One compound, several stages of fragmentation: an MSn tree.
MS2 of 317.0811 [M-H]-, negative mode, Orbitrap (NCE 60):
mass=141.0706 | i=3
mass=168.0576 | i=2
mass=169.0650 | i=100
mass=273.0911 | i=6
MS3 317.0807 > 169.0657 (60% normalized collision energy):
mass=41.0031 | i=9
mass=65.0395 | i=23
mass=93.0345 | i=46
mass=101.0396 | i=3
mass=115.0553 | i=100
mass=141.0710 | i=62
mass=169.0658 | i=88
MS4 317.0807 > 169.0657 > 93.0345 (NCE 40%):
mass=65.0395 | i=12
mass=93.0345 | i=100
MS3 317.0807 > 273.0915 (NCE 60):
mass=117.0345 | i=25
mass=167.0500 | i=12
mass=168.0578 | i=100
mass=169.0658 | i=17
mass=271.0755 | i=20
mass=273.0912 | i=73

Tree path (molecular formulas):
C20H13O4- -(C8H4O3)-> C12H9O- -(C6H4)-> C6H5O-
C20H13O4- -(CO2)-> C19H13O2-
Formula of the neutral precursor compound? C20H14O4. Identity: Fendizoic acid. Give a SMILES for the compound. O=C(O)c1ccccc1C(=O)c1ccc(O)c(-c2ccccc2)c1.
